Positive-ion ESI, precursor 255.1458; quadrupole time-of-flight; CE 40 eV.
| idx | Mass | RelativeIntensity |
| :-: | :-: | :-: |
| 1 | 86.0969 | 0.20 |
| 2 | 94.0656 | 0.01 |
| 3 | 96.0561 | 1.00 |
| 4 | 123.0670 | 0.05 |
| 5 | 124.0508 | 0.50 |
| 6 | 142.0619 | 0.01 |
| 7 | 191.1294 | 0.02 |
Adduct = [M+H]+
Formula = C11H18N4O3
Diagnostic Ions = 86.0969 = leucine/isoleucine immonium
Smiles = Cc1n[nH]c(CC(=O)NC(CC(C)C)C(=O)O)n1
Name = (2R)-4-methyl-2-[2-(3-methyl-1H-1,2,4-triazol-5-yl)acetamido]pentanoic acid
